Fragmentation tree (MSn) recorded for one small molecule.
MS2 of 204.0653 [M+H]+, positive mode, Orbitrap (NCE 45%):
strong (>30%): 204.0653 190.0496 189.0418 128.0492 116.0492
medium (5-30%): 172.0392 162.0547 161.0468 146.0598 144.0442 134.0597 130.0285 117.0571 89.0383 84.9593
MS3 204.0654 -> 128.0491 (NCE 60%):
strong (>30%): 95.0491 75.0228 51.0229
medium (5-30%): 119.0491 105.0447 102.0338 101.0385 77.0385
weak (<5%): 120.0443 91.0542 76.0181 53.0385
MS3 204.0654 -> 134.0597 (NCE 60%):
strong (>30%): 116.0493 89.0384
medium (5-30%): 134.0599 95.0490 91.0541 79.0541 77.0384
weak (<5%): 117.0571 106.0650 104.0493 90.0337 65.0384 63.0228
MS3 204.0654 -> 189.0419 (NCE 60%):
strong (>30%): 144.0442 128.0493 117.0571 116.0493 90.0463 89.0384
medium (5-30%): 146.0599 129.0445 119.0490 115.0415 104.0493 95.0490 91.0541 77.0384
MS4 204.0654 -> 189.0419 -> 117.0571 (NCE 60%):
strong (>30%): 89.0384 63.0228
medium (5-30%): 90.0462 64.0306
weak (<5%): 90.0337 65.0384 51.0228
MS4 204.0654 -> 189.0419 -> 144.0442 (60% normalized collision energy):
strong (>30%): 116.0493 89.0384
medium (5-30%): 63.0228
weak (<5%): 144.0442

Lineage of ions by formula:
C11H10NO3+ -(C2H4O3)-> C9H6N+
C11H10NO3+ -(CH3)-> C10H7NO3+ -(C2O3)-> C8H7N+
C11H10NO3+ -(CH3)-> C10H7NO3+ -(CHO2)-> C9H6NO+
Formula: C11H9NO3
Class: Quinolines and derivatives
Smiles: OC(=O)c1cc(OC)nc2ccccc12
